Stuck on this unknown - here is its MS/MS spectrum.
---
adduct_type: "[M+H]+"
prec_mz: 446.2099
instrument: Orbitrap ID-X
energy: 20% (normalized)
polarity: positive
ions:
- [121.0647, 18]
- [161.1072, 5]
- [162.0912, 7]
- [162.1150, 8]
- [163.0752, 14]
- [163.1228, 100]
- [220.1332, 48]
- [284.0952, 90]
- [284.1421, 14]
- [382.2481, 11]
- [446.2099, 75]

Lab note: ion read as [M+H]+, so M = 446.2099 - 1.0073 = 445.2026 Da.
5 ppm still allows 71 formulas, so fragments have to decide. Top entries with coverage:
C15H27N9O7 -1.6 ppm, 97%
C23H31N3O4S -2.0 ppm, 100%
C21H25F2N7O2 -2.6 ppm, 97%
C23H28FN3O5 +3.0 ppm, 97%
We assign C23H31N3O4S, which fits the MS/MS peaks best (-2.0 ppm; RDBE = 10).
Major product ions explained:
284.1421 C13H22N3O2S+, loss of C10H10O2
284.0952 C13H18NO4S+, loss of C10H14N2
220.1332 C13H18NO2+, loss of C10H14N2O2S
163.1228 C10H15N2+, loss of C13H17NO4S
121.0647 C8H9O+, loss of C15H23N3O3S; methoxybenzyl
Substructures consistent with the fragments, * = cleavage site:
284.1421 *NCCCS(=O)(=O)N1CCN(c2ccccc2)CC1
284.0952 *S(=O)(=O)CCCNC(=O)CCc1ccc(OC)cc1
220.1332 *CCCNC(=O)CCc1ccc(OC)cc1
163.1228 *N1CCN(c2ccccc2)CC1
The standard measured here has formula C23H31N3O4S and structure COc1ccc(CCC(=O)NCCCS(=O)(=O)N2CCN(c3ccccc3)CC2)cc1.
